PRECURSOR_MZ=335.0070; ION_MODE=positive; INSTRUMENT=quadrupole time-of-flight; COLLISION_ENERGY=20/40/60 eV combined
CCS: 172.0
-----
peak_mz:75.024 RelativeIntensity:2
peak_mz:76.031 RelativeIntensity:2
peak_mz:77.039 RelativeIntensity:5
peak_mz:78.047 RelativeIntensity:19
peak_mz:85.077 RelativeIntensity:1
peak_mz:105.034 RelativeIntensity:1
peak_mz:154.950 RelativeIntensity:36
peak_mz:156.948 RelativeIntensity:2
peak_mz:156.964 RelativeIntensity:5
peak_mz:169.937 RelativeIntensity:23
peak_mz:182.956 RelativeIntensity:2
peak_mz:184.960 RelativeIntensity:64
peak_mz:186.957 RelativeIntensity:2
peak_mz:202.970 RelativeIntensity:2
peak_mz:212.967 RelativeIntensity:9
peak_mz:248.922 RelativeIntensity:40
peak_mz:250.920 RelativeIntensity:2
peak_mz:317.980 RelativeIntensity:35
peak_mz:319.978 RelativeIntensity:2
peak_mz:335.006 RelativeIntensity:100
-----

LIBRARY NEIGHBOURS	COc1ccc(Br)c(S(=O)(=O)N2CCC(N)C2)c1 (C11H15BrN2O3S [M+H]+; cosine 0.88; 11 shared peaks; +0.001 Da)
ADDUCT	[M+H]+
FORMULA	C11H15BrN2O3S
SMILES	COc1cc(S(=O)(=O)N2CCC(N)C2)ccc1Br
